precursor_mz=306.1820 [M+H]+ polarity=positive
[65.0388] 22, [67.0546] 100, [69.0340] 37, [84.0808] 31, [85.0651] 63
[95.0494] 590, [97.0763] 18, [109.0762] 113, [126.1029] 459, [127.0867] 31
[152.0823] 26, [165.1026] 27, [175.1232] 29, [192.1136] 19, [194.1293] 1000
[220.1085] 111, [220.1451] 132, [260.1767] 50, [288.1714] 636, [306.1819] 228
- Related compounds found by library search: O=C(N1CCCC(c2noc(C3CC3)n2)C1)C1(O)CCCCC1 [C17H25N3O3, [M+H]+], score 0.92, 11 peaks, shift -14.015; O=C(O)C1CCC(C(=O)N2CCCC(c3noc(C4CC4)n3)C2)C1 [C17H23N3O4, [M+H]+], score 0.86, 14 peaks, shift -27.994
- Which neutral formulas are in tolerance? C9H23N9OS (+0.3 ppm), C16H23N3O3 (+2.6 ppm), C15H28ClNO3 (-3.4 ppm); 15 CHNOPSFCl formulas within 10 ppm
- Formula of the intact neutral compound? C16H23N3O3
- What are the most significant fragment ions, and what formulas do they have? 288.1714 C16H22N3O2+, 220.1451 C12H18N3O+, 220.1085 C11H14N3O2+, 194.1293 C10H16N3O+, 126.1029 C6H12N3+, 109.0762 C6H9N2+, 95.0494 C6H7O+, 67.0546 C5H7+
- Losses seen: H2O (water) to 288.1714
- Can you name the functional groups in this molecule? amide, alcohol, piperidine
- Predicted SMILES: O=C(N1CCCC(c2noc(C3CC3)n2)C1)C1(O)CCCC1
- Which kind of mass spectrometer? Bruker timsTOF Pro 2
- Energy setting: stepped 20/40/60 eV
- CCS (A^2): 169.4
